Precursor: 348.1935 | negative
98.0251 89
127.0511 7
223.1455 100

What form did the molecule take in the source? [M+HCOO]-
Formulas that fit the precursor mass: C10H25N9S (-0.2 ppm), C17H25N3O2 (+2.0 ppm), C15H30NO3P (-3.4 ppm), C16H30ClNO2 (-4.0 ppm), C12H26ClN7 (+4.9 ppm); 10 CHNOPSFCl formulas within 10 ppm
Predicted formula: C17H25N3O2
Identify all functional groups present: amide; lactam
Structure, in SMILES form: O=C(NCc1ccc[nH]1)C1CC(=O)N(C2CCCCCC2)C1
MS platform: Bruker timsTOF Pro 2
Collision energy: 40 eV
Collision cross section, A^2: 186.9
